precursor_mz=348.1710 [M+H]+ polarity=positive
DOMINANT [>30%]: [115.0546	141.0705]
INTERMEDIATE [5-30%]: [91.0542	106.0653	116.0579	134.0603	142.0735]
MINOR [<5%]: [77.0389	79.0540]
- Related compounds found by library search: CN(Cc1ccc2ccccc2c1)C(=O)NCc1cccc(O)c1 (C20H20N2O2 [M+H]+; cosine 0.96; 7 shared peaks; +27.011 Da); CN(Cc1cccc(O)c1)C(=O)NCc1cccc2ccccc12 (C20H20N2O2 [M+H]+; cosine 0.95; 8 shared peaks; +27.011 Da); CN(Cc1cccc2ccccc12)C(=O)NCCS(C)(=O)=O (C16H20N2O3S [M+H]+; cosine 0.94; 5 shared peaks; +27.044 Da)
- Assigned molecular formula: C21H21N3O2
- Fragmentation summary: 141.0705 C11H9+, 134.0603 C8H8NO+, 106.0653 C7H8N+
- Elucidated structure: CN(Cc1cccc(C(N)=O)c1)C(=O)NCc1ccc2ccccc2c1
- Which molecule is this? 3-{[methyl({[(naphthalen-2-yl)methyl]carbamoyl})amino]methyl}benzamide
- Which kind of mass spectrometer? Bruker timsTOF Pro 2
- Which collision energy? 60 eV
- Collision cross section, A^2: 183.7
